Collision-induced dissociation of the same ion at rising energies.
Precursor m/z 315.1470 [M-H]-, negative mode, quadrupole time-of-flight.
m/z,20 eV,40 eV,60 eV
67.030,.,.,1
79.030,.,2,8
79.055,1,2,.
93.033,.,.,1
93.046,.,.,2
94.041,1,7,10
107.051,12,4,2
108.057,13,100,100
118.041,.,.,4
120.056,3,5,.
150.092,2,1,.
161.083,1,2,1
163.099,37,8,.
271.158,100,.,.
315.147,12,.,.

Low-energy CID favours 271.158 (C15H19N4O-), whereas high-energy CID favours 108.057 (C5H6N3-).
Formula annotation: C16H20N4O3
What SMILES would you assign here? Cc1cc(C(C)N2CCN(c3cnccn3)CC2)oc1C(=O)O
